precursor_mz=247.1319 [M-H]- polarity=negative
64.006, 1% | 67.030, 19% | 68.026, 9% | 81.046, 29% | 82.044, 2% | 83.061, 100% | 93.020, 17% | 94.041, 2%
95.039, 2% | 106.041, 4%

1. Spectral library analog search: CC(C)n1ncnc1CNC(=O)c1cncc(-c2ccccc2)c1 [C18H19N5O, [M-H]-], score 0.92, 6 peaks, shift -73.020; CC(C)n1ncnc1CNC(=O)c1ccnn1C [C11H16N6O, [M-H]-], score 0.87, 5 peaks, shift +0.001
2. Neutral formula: C11H16N6O
3. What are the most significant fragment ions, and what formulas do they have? 106.041 C5H4N3-, 93.020 C3HN4-, 83.061 C4H7N2-, 81.046 C4H5N2-, 68.026 C2H2N3-, 67.030 C3H3N2-
4. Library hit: 3-methyl-N-{[1-(propan-2-yl)-1H-1,2,4-triazol-5-yl]methyl}-1H-pyrazole-5-carboxamide
5. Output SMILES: [nH]1nc(C)cc1C(=O)NCc1ncnn1C(C)C
6. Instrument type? Bruker timsTOF Pro 2
7. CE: 60 eV
